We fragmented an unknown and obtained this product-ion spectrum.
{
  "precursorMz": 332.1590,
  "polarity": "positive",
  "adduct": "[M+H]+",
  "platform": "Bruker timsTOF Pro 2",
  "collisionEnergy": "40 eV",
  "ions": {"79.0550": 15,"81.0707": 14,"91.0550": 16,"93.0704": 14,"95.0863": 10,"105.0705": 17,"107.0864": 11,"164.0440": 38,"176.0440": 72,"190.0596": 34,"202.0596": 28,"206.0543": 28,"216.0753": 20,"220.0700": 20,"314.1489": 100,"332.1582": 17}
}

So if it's [M+H]+, the molecule itself is 332.1590 - 1.0073 = 331.1517 Da.
Of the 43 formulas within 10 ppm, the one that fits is C15H20F3N3O2 (+2.9 ppm, RDBE 6).
Given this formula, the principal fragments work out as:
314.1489 C15H19F3N3O+, loss of water (H2O)
216.0753 C9H9F3N3+, loss of C6H12O2
206.0543 C7H7F3N3O+, loss of C8H14O
202.0596 C8H7F3N3+, loss of C7H14O2
190.0596 C7H7F3N3+, loss of C8H14O2
176.0440 C6H5F3N3+, loss of C9H16O2
164.0440 C5H5F3N3+, loss of C10H16O2
Putative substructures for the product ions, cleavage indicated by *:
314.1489 *CC1CCC2(CCOCC2)CN1c1nccc(C(F)(F)F)n1
206.0543 *C(CO)N(*)c1nccc(C(F)(F)F)n1
176.0440 *CN(*)c1nccc(C(F)(F)F)n1
164.0440 *N(*)c1nccc(C(F)(F)F)n1
The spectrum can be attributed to {2-[4-(trifluoromethyl)pyrimidin-2-yl]-9-oxa-2-azaspiro[5.5]undecan-3-yl}methanol, C15H20F3N3O2, OCC1CCC2(CCOCC2)CN1c1nccc(C(F)(F)F)n1.
